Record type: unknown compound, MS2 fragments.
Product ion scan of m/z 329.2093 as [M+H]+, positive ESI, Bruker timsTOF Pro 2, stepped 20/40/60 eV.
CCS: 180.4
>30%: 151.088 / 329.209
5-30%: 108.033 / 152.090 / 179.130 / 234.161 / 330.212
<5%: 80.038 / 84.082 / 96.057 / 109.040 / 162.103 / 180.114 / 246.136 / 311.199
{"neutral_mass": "328.2012", "precursor_ion": "C17H25N6O+", "fragments": "234.161 C13H20N3O+; 179.130 C9H15N4+; 151.088 C8H11N2O+; 96.057 C4H6N3+", "diagnostic_ions": "84.082 = tetrahydropyridinium (piperidine type)", "formula": "C17H24N6O", "rdbe": "9", "groups": "amide, aniline nitrogen, piperidine, pyrazole", "name": "N-{1-[3-(2-methylpropyl)-1H-pyrazole-5-carbonyl]piperidin-4-yl}pyridazin-3-amine", "smiles": "CC(C)Cc1cc(C(=O)N2CCC(Nc3cccnn3)CC2)[nH]n1"}
